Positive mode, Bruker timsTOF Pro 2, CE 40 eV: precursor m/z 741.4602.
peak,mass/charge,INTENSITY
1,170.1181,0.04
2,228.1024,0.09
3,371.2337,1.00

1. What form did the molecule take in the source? [2M+H]+
2. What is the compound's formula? C22H30N2O3
3. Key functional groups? amide, alcohol, methoxy, benzene ring, indole, pyrrolidine
4. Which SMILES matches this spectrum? CCCC1(CO)CCN(C(=O)c2c(C)n(C3CC3)c3ccc(OC)cc23)C1
